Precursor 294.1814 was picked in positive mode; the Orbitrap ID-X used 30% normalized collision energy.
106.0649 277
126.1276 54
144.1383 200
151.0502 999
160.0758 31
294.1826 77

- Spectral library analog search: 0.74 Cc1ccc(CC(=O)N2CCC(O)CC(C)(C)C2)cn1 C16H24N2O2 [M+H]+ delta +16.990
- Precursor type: [M+H]+
- Neutral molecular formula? C15H23N3O3
- What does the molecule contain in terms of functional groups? alcohol, methoxy, urea, pyridine
- Top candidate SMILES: COc1cc(NC(=O)N2CCC(O)CC(C)(C)C2)ccn1
